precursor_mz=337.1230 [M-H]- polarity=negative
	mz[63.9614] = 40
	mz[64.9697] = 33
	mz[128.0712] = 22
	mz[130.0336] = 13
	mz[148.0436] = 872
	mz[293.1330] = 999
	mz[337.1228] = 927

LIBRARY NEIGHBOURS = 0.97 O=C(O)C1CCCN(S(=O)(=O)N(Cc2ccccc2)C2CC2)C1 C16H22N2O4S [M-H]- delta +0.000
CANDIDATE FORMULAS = C16H19F5O2 (-0.7 ppm), C16H22N2O4S (+0.7 ppm), C14H27O5PS (-4.2 ppm), C17H23FN2S2 (+4.8 ppm), C16H25ClF2OS (+5.9 ppm); 67 CHNOPSFCl formulas within 10 ppm
FORMULA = C16H22N2O4S
SMILES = CC1CN(S(=O)(=O)N2CCCC(C(=O)O)C2)Cc2ccccc21
INSTRUMENT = Bruker timsTOF Pro 2
COLLISION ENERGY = stepped 20/40/60 eV
CCS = 186.0
